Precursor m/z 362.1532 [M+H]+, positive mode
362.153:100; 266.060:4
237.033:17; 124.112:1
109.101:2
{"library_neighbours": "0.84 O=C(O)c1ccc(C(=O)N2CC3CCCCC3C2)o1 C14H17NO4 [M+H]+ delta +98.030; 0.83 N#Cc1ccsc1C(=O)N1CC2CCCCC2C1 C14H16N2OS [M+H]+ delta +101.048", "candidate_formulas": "C18H23N3O3S (-0.2 ppm), C13H30Cl2N3O2P (+1.8 ppm), C18H26ClF2NS (+4.6 ppm), C15H30ClF2NS2 (-4.7 ppm); 39 CHNOPSFCl formulas within 5 ppm", "formula": "C18H23N3O3S", "fragments": "266.060 C11H12N3O3S+, 237.033 C10H9N2O3S+", "groups": "methoxy; sulfonamide; benzene ring; pyrazole", "smiles": "COc1ccccc1-n1cc(S(=O)(=O)N2CC3(CCCCC3)C2)cn1", "instrument": "Orbitrap ID-X", "collision_energy": "15% (normalized)"}
